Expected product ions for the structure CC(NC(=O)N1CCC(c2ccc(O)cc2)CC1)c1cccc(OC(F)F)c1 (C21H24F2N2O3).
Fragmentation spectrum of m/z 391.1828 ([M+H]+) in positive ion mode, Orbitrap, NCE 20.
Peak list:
No., mz, Relative intensity
1, 84.0806, 13
2, 171.0616, 15
3, 178.1223, 100
4, 204.1019, 17
5, 221.1282, 61
6, 351.1706, 27
7, 391.1813, 72
